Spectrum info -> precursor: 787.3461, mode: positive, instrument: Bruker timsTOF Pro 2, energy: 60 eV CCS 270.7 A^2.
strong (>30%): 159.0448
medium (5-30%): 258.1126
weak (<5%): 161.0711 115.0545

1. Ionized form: [2M+H]+
2. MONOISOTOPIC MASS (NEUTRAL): 393.1689
3. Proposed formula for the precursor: C44H47N6O8+
4. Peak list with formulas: 258.1126 C15H16NO3+; 159.0448 C10H7O2+
5. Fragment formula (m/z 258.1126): C15H16NO3+
6. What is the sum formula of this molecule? C22H23N3O4
7. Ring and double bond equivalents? 13
8. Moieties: amide; benzene ring
9. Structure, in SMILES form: CCN(CCC(=O)Nc1ccc(C(N)=O)cc1)C(=O)C1=Cc2ccccc2OC1
